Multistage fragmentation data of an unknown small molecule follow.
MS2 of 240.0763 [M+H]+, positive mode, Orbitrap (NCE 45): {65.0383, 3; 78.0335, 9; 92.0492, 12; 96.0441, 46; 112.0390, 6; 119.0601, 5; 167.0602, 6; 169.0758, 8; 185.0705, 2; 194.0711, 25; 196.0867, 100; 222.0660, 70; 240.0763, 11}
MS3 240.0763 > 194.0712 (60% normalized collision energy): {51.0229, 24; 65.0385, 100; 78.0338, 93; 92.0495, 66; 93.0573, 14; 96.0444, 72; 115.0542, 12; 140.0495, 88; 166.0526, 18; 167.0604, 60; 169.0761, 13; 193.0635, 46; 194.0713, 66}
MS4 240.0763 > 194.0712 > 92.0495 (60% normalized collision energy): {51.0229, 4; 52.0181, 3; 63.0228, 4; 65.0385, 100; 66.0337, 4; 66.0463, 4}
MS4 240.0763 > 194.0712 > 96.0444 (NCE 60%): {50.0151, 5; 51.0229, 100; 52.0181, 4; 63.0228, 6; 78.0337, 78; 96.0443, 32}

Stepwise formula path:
C13H10N3O2+ -(CH2O2)-> C12H8N3+
{"formula": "C13H9N3O2", "smiles": "O=C(O)c1cccnc1-n1cnc2ccccc21", "name": "2-(1H-benzimidazol-1-yl)nicotinic acid"}
